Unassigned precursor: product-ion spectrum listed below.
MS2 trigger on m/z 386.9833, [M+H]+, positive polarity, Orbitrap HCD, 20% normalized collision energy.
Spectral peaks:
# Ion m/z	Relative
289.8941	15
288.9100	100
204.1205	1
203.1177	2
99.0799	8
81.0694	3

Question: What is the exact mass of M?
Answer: 385.9758
Question: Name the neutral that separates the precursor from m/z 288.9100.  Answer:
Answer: C6H10O
Question: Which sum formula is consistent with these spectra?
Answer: C14H15BrN2O2S2
Question: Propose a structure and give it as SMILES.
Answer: CC1(NC(=O)c2csc(-c3ccc(Br)s3)n2)CCOCC1
